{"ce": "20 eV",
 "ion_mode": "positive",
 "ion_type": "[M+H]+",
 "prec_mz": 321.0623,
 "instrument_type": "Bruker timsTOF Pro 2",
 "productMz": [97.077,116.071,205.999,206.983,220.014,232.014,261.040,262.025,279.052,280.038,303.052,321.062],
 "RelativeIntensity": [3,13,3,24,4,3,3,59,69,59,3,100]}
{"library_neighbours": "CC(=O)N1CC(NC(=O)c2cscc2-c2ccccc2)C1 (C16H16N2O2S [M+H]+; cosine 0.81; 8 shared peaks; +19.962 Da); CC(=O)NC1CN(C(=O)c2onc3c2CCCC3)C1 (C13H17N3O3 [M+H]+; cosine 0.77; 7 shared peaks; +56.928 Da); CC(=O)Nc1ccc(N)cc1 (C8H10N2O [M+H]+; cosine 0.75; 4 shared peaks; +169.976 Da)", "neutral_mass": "320.0539", "candidate_formulas": "C13H12ClF3N2O2 (+3.4 ppm), C17H9FN4S (+5.7 ppm), C11H20ClF2O2PS (-8.7 ppm); 87 CHNOPSFCl formulas within 10 ppm", "formula": "C13H12ClF3N2O2", "groups": "amide; benzene ring; trifluoromethyl; aryl chloride", "name": "N-(1-acetylazetidin-3-yl)-3-chloro-5-(trifluoromethyl)benzamide", "smiles": "CC(=O)N1CC(NC(=O)c2cc(Cl)cc(C(F)(F)F)c2)C1"}
